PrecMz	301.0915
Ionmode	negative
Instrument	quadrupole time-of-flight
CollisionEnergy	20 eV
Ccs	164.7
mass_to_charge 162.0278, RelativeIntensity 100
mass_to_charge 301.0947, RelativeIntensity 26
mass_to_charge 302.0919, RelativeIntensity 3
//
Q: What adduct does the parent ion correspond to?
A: [M-H]-
Q: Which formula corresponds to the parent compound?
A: C12H13F3N4O2
Q: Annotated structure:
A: c1cnc(NC2CC(=O)N(C(C)C)C2=O)nc1C(F)(F)F
Q: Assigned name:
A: 1-(propan-2-yl)-3-{[4-(trifluoromethyl)pyrimidin-2-yl]amino}pyrrolidine-2,5-dione
